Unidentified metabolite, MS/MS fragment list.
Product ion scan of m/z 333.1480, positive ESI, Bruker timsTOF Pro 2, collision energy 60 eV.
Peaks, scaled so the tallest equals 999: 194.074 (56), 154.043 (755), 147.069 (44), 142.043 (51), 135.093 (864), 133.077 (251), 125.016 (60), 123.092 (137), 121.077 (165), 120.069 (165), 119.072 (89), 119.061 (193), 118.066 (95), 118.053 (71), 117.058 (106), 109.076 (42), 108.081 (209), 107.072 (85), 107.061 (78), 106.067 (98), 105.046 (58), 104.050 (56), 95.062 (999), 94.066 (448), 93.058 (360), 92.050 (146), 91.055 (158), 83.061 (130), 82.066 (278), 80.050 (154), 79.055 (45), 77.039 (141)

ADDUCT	[M+H]+
FORMULA	C17H21ClN4O
SMILES	Cc1ccc(Cl)cc1NC(=O)CN1CCCC1c1ccnn1C
